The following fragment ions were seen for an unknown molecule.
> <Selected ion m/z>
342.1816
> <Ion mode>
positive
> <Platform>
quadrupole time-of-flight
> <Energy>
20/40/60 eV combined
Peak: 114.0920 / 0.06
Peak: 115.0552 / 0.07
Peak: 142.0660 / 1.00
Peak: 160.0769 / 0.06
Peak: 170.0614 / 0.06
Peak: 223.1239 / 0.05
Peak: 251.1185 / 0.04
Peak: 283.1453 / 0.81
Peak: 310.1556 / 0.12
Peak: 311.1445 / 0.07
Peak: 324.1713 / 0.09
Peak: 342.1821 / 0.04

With [M+H]+ as the ion type, we get M = 342.1816 - 1.0073 = 341.1743.
Accurate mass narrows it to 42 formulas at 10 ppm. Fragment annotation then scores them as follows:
C10H25FN7O3P +0.8 ppm, 98%
C12H23N9OS -0.9 ppm, 98%
C19H23N3O3 +1.1 ppm, 100%
C15H19N9O +9.0 ppm, 97%
Rather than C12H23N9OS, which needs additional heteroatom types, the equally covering C19H23N3O3 is selected (+1.1 ppm, RDBE 10).
Fragment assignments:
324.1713 C19H22N3O2+, loss of water (H2O)
310.1556 C18H20N3O2+, loss of methanol (CH4O)
283.1453 C17H19N2O2+, loss of C2H5NO
223.1239 C15H15N2+, loss of C4H9NO3
170.0614 C11H8NO+, loss of C8H16N2O2
142.0660 C10H8N+, loss of C9H16N2O3
114.0920 C6H12NO+, loss of C13H12N2O2
The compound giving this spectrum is 2-(methoxymethyl)-N-methyl-1-(6-methylquinoline-2-carbonyl)pyrrolidine-2-carboxamide, C19H23N3O3, SMILES CNC(=O)C1(COC)CCCN1C(=O)c1ccc2cc(C)ccc2n1.
